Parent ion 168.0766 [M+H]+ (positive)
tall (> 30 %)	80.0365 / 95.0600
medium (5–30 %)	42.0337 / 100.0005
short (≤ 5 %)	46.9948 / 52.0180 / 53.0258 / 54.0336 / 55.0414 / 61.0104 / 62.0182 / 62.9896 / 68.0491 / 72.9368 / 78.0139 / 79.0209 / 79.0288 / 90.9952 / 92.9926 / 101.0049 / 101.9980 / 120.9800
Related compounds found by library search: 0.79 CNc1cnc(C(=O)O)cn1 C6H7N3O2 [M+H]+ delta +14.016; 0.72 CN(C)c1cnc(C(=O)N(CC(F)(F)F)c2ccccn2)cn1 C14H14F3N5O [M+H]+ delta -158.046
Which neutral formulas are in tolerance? C7H9N3O2 (-0.9 ppm)
Provide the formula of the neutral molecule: C7H9N3O2
Can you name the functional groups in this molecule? carboxylic acid
Top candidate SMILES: CN(C)c1cnc(C(=O)O)cn1
Which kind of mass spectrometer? Orbitrap ID-X
Energy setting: NCE 60
